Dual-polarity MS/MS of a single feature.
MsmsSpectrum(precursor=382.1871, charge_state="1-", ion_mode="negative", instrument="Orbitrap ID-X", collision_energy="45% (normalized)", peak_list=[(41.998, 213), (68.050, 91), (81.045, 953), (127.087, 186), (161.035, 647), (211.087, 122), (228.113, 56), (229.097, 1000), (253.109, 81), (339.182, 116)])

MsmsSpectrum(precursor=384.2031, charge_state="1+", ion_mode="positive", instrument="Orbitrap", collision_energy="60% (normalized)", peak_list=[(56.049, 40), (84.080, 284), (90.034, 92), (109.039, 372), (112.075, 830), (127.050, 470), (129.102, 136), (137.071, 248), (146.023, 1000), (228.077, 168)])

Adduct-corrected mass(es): 383.1944 from 382.1871 as [M-H]-; 383.1958 from 384.2031 as [M+H]+.
FORMULA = C20H25N5O3
FRAGMENTS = from the [M-H]- precursor, 229.097 C13H13N2O2-, 161.035 C8H5N2O2-, 127.087 C6H11N2O-, 81.045 C4H5N2-, 41.998 CNO-
SMILES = CCn1nc(C)cc1C(=O)Nc1ccccc1C(=O)N1CCC(C(N)=O)CC1
